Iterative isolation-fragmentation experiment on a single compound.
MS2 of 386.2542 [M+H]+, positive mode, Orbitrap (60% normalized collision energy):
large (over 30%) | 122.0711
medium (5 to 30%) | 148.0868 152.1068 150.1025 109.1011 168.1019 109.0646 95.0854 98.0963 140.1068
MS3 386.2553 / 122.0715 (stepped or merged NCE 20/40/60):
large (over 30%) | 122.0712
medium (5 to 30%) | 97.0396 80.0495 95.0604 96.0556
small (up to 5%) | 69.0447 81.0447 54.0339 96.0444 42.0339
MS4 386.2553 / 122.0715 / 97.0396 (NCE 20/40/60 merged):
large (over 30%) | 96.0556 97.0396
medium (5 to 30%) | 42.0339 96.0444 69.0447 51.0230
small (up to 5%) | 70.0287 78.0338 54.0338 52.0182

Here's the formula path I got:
C21H32N5O2+, minus C15H24N2O2 gives C6H8N3+
Question: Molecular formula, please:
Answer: C21H31N5O2
Question: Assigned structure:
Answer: O=C1CC2(CCCC2)CC(=O)N1CCCCN1CCN(c2ncccn2)CC1
Question: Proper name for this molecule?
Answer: buspirone
